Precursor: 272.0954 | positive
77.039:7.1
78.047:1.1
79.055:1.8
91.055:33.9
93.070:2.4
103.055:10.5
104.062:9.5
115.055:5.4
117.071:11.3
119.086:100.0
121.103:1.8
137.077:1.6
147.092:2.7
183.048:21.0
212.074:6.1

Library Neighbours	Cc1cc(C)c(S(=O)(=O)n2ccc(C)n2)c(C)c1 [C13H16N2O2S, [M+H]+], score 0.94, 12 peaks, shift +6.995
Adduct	[M+H]+
Candidate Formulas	C12H17NO4S (+1.1 ppm), C13H13N5S (-3.8 ppm), C10H14FN5OS (-8.1 ppm), C8H17NO9 (-8.1 ppm), C12H14FNO5 (+9.3 ppm); 24 CHNOPSFCl formulas within 10 ppm
Formula	C12H17NO4S
Precursor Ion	C12H18NO4S+
Fragments	212.074 C10H14NO2S+, 183.048 C9H11O2S+, 119.086 C9H11+, 117.071 C9H9+, 104.062 C8H8+, 103.055 C8H7+, 77.039 C6H5+
Diagnostic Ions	77.039 = phenyl
Smiles	Cc1cc(C)c(S(=O)(=O)NCCC(=O)O)c(C)c1
Name	3-(2,4,6-trimethylbenzenesulfonamido)propanoic acid
Instrument	Bruker timsTOF Pro 2
Collision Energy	stepped 20/40/60 eV
Ccs	157.3
